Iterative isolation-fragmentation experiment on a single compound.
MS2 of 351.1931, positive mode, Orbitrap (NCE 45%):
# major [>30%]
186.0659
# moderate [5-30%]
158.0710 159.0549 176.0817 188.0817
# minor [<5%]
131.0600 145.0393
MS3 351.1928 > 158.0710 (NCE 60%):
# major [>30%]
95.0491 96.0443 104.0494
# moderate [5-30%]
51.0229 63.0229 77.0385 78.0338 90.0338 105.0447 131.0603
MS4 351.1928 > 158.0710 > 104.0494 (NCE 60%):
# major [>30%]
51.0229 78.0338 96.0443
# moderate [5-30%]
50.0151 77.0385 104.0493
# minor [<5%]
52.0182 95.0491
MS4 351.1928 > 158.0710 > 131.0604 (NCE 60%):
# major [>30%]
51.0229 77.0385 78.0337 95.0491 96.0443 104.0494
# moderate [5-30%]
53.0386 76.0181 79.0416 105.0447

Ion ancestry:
C19H23N6O+ -(C10H15N3O)-> C9H8N3+ -(C2H2N2)-> C7H6N+
C19H23N6O+ -(C10H15N3O)-> C9H8N3+ -(CHN)-> C8H7N2+
{"adduct": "[M+H]+", "formula": "C19H22N6O", "smiles": "Cn1cc(-c2ncccc2C(=O)N2CCC(c3ccnn3C)CC2)cn1", "name": "2-(1-methyl-1H-pyrazol-4-yl)-3-[4-(1-methyl-1H-pyrazol-5-yl)piperidine-1-carbonyl]pyridine"}
